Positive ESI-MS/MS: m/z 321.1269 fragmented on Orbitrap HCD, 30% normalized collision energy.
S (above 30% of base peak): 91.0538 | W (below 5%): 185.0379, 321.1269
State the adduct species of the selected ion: [M+H]+. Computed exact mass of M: 320.1195. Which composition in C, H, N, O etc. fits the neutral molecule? C16H20N2O3S. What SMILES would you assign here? O=C(OCC)c1sc(NCCOCc2ccccc2)nc1C. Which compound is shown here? ethyl 2-{[2-(benzyloxy)ethyl]amino}-4-methyl-1,3-thiazole-5-carboxylate.
